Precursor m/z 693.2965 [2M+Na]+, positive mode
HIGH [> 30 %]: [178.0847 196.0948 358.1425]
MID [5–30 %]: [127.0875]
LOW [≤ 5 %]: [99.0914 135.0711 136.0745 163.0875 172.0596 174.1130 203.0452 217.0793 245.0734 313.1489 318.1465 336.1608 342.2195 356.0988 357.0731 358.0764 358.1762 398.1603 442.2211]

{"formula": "C18H22FNO4", "fragments": "358.1425 C18H22FNNaO4+, 196.0948 C8H15NNaO3+, 178.0847 C8H13NNaO2+", "smiles": "C(CC(=O)O)N(CC1CCCO1)C(=O)C1CCc2cc(F)ccc21", "instrument": "Bruker timsTOF Pro 2", "collision_energy": "60 eV", "ccs": "247.9"}
